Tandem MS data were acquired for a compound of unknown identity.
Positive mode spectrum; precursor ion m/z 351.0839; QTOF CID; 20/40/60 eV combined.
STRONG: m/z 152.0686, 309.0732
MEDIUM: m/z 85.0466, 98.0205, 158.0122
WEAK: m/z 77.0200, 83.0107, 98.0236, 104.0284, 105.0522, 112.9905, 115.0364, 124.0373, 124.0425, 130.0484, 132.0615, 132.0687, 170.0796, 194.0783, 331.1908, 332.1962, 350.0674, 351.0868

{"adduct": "[M+H]+", "formula": "C13H14ClF3N4O2", "smiles": "FC(F)(F)C1CCC(NC(=O)c2ncncc2Cl)CN1C(C)=O", "name": "N-[1-acetyl-6-(trifluoromethyl)piperidin-3-yl]-5-chloropyrimidine-4-carboxamide"}
